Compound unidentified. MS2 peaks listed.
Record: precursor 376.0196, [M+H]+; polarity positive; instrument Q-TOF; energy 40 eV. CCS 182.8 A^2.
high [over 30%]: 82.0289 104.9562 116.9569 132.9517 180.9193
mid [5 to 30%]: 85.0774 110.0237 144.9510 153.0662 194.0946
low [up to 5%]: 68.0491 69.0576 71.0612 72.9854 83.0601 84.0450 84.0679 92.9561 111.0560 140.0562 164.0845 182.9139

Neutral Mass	375.0114
Precursor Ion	C13H15ClN3O4S2+
Fragments	180.9193 C4H2ClO2S2+, 110.0237 C5H4NO2+, 82.0289 C4H4NO+
Formula	C13H14ClN3O4S2
Rdbe	8
Groups	amide; sulfonamide; piperazine; thiophene; aryl chloride
Smiles	Cc1cc(C(=O)N2CCN(S(=O)(=O)c3ccc(Cl)s3)CC2)on1
